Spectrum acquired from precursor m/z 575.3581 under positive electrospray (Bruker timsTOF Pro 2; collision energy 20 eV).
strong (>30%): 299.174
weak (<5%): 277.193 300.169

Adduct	[2M+Na]+
Formula	C16H24N2O2
Precursor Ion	C32H48N4NaO4+
Fragments	299.174 C16H24N2NaO2+
